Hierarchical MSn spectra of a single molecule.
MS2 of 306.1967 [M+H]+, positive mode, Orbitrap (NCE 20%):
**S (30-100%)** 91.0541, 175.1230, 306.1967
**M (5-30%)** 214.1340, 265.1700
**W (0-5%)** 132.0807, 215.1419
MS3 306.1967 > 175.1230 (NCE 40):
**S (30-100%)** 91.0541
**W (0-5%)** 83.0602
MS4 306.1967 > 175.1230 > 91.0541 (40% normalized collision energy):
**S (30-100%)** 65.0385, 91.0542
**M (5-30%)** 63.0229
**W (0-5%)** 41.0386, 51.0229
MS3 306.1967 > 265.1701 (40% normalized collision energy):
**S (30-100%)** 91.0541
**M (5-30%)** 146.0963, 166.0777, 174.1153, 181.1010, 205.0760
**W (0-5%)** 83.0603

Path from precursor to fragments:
C20H24N3+ -(C9H9N)-> C11H15N2+ -(C4H8N2)-> C7H7+
C20H24N3+ -(C2H3N)-> C18H21N2+
Chemical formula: C20H23N3. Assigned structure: N#CCC1CN(Cc2ccccc2)CCN1Cc1ccccc1.
